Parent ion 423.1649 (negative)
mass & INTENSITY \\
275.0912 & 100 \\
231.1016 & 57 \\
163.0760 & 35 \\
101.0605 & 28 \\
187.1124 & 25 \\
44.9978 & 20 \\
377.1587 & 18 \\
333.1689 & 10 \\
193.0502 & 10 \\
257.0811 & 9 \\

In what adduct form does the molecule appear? [M+HCOO]-
Which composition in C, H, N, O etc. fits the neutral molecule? C20H26O7
Assigned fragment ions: 275.0912 C15H15O5-, 231.1016 C14H15O3-, 163.0760 C10H11O2-
Which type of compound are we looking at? Lipids and lipid-like molecules > Prenol lipids > Terpene lactones
functional_groups: ester; lactone; ketone; alcohol
Translate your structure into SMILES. C=C1C(=O)OC2C1CC(=O)C(C)C(O)(C(=O)C=CC)C2OC(=O)C(C)CC
Occurs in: Ratibida columnifera
Instrument: Orbitrap ID-X
Energy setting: 15% (normalized)
